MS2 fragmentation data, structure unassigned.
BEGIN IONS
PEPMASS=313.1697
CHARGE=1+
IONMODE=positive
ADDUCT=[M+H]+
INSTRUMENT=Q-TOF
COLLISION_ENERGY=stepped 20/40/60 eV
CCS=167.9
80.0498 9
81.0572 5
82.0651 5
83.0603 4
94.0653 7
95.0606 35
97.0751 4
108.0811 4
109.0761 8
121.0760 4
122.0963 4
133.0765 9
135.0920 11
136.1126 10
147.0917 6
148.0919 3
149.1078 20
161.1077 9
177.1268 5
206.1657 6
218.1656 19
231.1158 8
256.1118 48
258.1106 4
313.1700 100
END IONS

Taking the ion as [M+H]+, the neutral mass is 313.1697 - 1.0073 = 312.1624 Da.
Formula: C14H24N4O2S, +1.4 ppm, RDBE 5 (one of 28 candidates at 10 ppm).
Annotated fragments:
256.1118 C11H18N3O2S+, loss of C3H7N
218.1656 C13H20N3+, loss of CH5NO2S
149.1078 C9H13N2+, loss of C5H12N2O2S
135.0920 C8H11N2+, loss of C6H14N2O2S
95.0606 C5H7N2+, loss of C9H18N2O2S
Possible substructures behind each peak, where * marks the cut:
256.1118 *CCCC(CNS(C)(=O)=O)C(*)c1ccnn1C
218.1656 *CC1CCCN(C2CC2)C1c1ccnn1C
95.0606 *C(*)c1ccnn1C
Output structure Cn1nccc1C1C(CNS(C)(=O)=O)CCCN1C1CC1, formula C14H24N4O2S.
